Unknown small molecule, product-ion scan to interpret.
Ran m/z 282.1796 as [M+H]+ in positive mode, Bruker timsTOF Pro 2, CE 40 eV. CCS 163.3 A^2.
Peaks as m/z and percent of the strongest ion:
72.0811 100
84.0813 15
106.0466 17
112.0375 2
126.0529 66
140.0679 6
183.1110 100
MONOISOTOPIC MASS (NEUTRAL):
281.1715
Label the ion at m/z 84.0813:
C5H10N+
Marker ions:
72.0811 = valine immonium
What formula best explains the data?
C12H22F3N3O
Report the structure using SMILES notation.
CC(C)C(N)C(=O)N1CCN(CC(F)(F)F)C(C)C1
